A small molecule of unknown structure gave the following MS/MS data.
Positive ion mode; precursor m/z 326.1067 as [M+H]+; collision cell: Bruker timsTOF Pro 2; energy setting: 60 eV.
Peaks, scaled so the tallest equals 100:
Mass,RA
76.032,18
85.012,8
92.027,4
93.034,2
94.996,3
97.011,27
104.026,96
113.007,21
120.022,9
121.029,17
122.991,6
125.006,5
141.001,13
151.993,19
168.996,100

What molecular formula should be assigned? C15H19NO5S. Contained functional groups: carboxylic acid; amide; benzene ring; pyrrolidine. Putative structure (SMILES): CCS(=O)(=O)c1ccccc1C(=O)N1CCC(C)(C(=O)O)C1. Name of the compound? 1-[2-(ethanesulfonyl)benzoyl]-3-methylpyrrolidine-3-carboxylic acid.
